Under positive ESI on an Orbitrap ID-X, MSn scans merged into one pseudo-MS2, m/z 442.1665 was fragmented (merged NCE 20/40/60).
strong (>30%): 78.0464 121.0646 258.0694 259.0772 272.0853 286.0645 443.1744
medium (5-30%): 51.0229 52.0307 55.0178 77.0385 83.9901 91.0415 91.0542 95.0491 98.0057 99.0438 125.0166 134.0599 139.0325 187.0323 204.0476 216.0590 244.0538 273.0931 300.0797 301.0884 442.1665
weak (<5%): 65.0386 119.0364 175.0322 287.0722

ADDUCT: [M]+
FORMULA: C22H26N4O4S
SMILES: COc1ccc(-n2c(N(C)C)nc3cc(C(=O)N4CCC5(CC4)OCCO5)sc32)cc1
